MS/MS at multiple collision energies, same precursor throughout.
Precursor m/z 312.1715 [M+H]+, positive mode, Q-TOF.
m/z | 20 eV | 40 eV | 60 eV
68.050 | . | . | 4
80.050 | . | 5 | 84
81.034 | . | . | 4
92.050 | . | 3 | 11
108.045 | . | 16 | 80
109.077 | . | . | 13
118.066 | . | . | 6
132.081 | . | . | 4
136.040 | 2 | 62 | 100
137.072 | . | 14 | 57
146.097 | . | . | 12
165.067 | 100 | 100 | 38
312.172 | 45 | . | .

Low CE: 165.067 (C8H9N2O2+) most intense. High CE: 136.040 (C7H6NO2+) most intense.
{"fragments": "165.067 C8H9N2O2+; 146.097 C10H12N+; 137.072 C7H9N2O+; 136.040 C7H6NO2+; 109.077 C6H9N2+; 108.045 C6H6NO+; 92.050 C6H6N+; 80.050 C5H6N+", "formula": "C18H21N3O2", "smiles": "Cc1nn(C)c(=O)c(C(=O)N2CC(C)Cc3ccccc32)c1C"}
